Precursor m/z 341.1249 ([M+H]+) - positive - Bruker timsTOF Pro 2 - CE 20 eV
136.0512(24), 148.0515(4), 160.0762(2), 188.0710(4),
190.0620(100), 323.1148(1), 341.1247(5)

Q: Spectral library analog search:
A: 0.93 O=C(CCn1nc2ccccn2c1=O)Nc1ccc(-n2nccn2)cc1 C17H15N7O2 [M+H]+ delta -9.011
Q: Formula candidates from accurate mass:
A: C17H16N4O4 (+1.4 ppm), C15H21N2O5P (-3.5 ppm), C17H19ClF2N2O (+6.5 ppm), C19H20ClF3 (-8.6 ppm); 74 CHNOPSFCl formulas within 10 ppm
Q: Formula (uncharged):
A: C17H16N4O4
Q: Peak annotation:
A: 190.0620 C9H8N3O2+, 188.0710 C11H10NO2+, 136.0512 C6H6N3O+
Q: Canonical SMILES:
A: O=C(O)Cc1cccc(NC(=O)CCn2nc3ccccn3c2=O)c1
